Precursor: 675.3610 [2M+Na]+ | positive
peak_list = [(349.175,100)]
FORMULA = C17H22N6O
FRAGMENTS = 349.175 C17H22N6NaO+
INSTRUMENT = Bruker timsTOF Pro 2
COLLISION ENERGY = 40 eV
CCS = 252.0
